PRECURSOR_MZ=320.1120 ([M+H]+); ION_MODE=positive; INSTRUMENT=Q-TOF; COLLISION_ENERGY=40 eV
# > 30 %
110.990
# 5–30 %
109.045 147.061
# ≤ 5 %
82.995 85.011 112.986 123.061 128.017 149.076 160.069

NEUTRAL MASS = 319.1042
PRECURSOR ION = C17H19FNO2S+
FRAGMENTS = 147.061 C10H8F+; 110.990 C5H3OS+; 109.045 C7H6F+
DIAGNOSTIC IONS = 109.045 = fluorobenzyl
FORMULA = C17H18FNO2S
RDBE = 9
GROUPS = amide; benzene ring; thiophene; aryl fluoride
SMILES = c1(C2(CNC(=O)c3cccs3)CCOCC2)ccc(F)cc1
